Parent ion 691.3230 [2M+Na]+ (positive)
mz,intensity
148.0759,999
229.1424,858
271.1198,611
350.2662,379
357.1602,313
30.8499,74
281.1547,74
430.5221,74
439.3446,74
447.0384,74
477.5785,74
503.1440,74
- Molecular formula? C13H26N4O4S
- PRECURSOR_FORMULA: C26H52N8NaO8S2+
- Which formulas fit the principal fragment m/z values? 271.1198 C9H20N4NaO2S+
- In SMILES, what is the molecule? CCC(C(=O)O)N1CCN(S(=O)(=O)N2CCN(C)CC2)CC1
- Instrument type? Bruker timsTOF Pro 2
- Collision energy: 60 eV
- Collision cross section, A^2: 254.9
